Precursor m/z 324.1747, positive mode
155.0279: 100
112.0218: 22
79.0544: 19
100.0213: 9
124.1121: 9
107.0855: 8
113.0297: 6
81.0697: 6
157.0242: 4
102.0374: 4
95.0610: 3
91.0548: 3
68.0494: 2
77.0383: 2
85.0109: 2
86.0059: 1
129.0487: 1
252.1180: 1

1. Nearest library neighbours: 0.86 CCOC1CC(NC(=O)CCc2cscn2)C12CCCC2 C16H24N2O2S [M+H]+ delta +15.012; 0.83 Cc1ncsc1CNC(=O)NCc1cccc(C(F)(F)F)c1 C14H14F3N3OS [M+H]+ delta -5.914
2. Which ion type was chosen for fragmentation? [M+H]+
3. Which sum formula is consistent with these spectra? C16H25N3O2S
4. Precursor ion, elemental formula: C16H26N3O2S+
5. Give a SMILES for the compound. CCOC1CC(NC(=O)NCc2scnc2C)C12CCCC2
6. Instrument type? Bruker timsTOF Pro 2
7. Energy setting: 40 eV
8. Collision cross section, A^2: 185.8
